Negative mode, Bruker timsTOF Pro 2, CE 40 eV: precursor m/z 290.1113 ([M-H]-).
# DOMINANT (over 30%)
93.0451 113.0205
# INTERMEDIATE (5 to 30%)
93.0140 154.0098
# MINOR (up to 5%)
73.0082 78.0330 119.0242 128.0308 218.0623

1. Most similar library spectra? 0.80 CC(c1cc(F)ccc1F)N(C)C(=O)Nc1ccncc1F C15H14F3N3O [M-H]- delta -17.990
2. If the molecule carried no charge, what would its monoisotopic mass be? 291.1183
3. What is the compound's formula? C15H15F2N3O
4. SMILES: CC(c1ccc(F)c(F)c1)N(C)C(=O)Nc1ccncc1
5. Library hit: 1-[1-(3,4-difluorophenyl)ethyl]-1-methyl-3-(pyridin-4-yl)urea
